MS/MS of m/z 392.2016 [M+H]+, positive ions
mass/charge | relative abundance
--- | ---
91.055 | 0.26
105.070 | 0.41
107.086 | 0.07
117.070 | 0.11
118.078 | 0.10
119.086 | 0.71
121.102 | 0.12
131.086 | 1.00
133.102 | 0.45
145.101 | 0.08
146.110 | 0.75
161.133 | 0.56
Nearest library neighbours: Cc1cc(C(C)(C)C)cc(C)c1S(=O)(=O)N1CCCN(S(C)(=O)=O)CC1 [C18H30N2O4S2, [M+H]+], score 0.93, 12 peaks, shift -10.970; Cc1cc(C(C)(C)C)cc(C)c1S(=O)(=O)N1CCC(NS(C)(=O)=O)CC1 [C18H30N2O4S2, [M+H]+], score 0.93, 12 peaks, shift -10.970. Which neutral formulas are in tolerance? C16H28F2N5O2P (-1.4 ppm), C20H29N3O3S (+3.5 ppm), C14H26FN7O5 (-9.3 ppm); 73 CHNOPSFCl formulas within 10 ppm. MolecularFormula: C20H29N3O3S. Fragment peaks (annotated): 161.133 C12H17+; 146.110 C11H14+; 145.101 C11H13+; 107.086 C8H11+; 105.070 C8H9+. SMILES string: Cc1noc(C2CCCN(S(=O)(=O)c3c(C)cc(C(C)(C)C)cc3C)C2)n1. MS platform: Bruker timsTOF Pro 2. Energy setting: 60 eV. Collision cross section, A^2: 195.8.
